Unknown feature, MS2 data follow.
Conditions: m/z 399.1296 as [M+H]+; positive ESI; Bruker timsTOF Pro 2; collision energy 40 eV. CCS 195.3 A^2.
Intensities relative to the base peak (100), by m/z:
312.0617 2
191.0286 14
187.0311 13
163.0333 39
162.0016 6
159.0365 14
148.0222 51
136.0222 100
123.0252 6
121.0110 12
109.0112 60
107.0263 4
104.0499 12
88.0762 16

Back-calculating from [M+H]+, 399.1296 - 1.0073 yields a neutral mass of 398.1223 Da.
Taking C20H19FN4O2S from the 178 candidates at 10 ppm (+2.6 ppm error, RDBE 13).
The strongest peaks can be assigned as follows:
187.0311 C10H4FN2O+, loss of C10H16N2OS
159.0365 C9H4FN2+, loss of C11H16N2O2S
123.0252 C7H7S+, loss of C13H13FN4O2
121.0110 C7H5S+, loss of C13H15FN4O2
109.0112 C6H5S+, loss of C14H15FN4O2
88.0762 C4H10NO+, loss of C16H10FN3OS
Observed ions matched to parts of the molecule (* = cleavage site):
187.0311 *c1oc(-c2ccc(F)cc2)nc1C#N
109.0112 *CC(*)c1cccs1
88.0762 *N1CCOCC1
So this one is 2-(4-fluorophenyl)-5-{[2-(morpholin-4-yl)-2-(thiophen-2-yl)ethyl]amino}-1,3-oxazole-4-carbonitrile, C20H19FN4O2S, with SMILES N#Cc1nc(-c2ccc(F)cc2)oc1NCC(c1cccs1)N1CCOCC1.
